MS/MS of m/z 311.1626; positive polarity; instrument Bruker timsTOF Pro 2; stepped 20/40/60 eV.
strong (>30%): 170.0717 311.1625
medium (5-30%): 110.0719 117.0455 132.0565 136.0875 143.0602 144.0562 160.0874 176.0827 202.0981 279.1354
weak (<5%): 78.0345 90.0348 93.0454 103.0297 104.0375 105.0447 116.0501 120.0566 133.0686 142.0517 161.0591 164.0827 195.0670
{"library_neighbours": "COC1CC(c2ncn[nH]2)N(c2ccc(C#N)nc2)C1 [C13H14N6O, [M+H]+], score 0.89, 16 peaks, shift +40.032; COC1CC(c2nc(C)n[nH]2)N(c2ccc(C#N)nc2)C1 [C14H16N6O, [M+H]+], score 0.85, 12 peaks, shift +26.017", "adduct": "[M+H]+", "formula": "C16H18N6O", "precursor_ion": "C16H19N6O+", "name": "5-[(2S,4R)-2-(3-cyclopropyl-1H-1,2,4-triazol-5-yl)-4-methoxypyrrolidin-1-yl]pyridine-2-carbonitrile", "smiles": "COC1CC(c2nc(C3CC3)n[nH]2)N(c2ccc(C#N)nc2)C1"}
